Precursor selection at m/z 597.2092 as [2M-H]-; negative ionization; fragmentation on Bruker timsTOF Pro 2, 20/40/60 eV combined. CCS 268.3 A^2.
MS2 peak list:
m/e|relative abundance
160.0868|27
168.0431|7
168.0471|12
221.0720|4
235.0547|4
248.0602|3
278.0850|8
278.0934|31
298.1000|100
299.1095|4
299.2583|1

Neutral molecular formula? C16H14FN3O2
Which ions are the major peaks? 298.1000 C16H13FN3O2-; 278.0934 C16H12N3O2-; 160.0868 C9H10N3-
What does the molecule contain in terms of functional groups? amide, phenol, benzene ring, imidazole, aryl fluoride
Translate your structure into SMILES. CN(Cc1nc2ccccc2[nH]1)C(=O)c1ccc(O)cc1F
